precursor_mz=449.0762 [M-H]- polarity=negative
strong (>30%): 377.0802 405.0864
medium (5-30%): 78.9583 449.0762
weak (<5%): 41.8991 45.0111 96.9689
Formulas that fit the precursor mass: C12H24F5N2O4PS2 (-0.1 ppm), C13H17Cl2FN10O3 (-2.5 ppm), C17H16FN6O6P (-4.0 ppm), C10H17ClF6N6O5 (-4.1 ppm); 191 CHNOPSFCl formulas within 5 ppm. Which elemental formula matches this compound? C17H16FN6O6P. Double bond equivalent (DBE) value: 13. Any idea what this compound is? Tedizolid phosphate. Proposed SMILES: Cn1nnc(-c2ccc(-c3ccc(N4CC(COP(=O)(O)O)OC4=O)cc3F)cn2)n1. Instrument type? Orbitrap ID-X. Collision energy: NCE 15.
